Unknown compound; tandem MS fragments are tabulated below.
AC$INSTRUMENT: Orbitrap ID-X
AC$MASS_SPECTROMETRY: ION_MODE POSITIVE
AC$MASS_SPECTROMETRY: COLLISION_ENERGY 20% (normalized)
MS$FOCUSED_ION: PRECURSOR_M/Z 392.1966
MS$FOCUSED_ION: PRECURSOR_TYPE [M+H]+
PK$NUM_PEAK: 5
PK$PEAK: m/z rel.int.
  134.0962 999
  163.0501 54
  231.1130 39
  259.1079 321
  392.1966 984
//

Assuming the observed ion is [M+H]+, M is 392.1966 - 1.0073 = 391.1893 Da.
At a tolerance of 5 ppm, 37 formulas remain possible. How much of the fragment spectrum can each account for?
C23H25N3O3 -0.7 ppm, 100%
C18H26ClN7O +1.5 ppm, 100%
C16H25N9OS -2.4 ppm, 100%
C17H31Cl2N5O -3.2 ppm, 100%
C20H26FN3O4 -3.6 ppm, 100%
Equal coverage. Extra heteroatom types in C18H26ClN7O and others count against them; C23H25N3O3 stands (-0.7 ppm, RDBE 13).
Product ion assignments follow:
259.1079 C14H15N2O3+, loss of C9H11N
231.1130 C13H15N2O2+, loss of C10H11NO
163.0501 C8H7N2O2+, loss of C15H19NO
134.0962 C9H12N+, loss of C14H14N2O3
Portions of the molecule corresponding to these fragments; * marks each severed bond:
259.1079 *C(=O)CCCCCn1c(=O)[nH]c2ccccc2c1=O
231.1130 *CCCCCn1c(=O)[nH]c2ccccc2c1=O
163.0501 *n1c(=O)[nH]c2ccccc2c1=O
134.0962 *N1CCc2ccccc2C1
Conclusion: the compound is O=C(CCCCCn1c(=O)[nH]c2ccccc2c1=O)N1CCc2ccccc2C1, formula C23H25N3O3.
